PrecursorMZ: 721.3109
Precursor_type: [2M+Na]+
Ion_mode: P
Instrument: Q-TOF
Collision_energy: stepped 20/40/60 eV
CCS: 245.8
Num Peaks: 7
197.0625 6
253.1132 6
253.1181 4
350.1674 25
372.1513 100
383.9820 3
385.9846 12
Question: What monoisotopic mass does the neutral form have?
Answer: 349.1602
Question: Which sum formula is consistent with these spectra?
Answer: C18H21F2N3O2
Question: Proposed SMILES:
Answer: CCC(NC(=O)N1CCc2c(F)ccc(F)c2C1)c1c(C)noc1C
